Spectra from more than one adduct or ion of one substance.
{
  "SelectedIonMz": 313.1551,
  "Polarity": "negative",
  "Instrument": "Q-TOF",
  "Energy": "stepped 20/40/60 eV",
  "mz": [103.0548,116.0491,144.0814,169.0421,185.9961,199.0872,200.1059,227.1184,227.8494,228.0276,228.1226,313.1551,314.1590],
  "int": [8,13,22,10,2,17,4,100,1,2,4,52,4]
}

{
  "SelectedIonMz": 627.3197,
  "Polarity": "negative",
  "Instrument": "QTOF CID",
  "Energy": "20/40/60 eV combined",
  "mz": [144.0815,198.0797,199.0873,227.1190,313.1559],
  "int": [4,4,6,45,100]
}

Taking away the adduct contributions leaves 314.1624 from 313.1551 as [M-H]-; 314.1635 from 627.3197 as [2M-H]-.
FORMULA	C18H22N2O3
FRAGMENTS	from the [M-H]- precursor, 227.1184 C14H15N2O-, 199.0872 C12H11N2O-, 144.0814 C10H10N-, 116.0491 C8H6N-
SMILES	CCn1cc(C(=O)N(CC(C)C(=O)O)C2CC2)c2ccccc21
NAME	3-[N-cyclopropyl-1-(1-ethyl-1H-indol-3-yl)formamido]-2-methylpropanoic acid
